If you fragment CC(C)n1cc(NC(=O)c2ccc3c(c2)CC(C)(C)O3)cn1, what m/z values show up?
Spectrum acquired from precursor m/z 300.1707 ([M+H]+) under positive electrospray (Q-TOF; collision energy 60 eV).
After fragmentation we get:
M/Z | Abundance
---: | ---:
175.076 | 100
133.029 | 73
91.055 | 72
77.040 | 25
132.056 | 20
117.070 | 19
107.050 | 16
119.086 | 15
Ion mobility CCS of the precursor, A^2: 184.7
